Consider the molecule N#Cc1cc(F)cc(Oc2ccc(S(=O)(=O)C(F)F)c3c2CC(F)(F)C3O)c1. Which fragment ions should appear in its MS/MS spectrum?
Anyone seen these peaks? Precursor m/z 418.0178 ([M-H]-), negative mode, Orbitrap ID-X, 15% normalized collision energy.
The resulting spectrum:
<masses>347.005 348.013 398.010</masses>
<heights>11 100 97</heights>
<ann>"" "" "C17H8F4NO4S-"</ann>
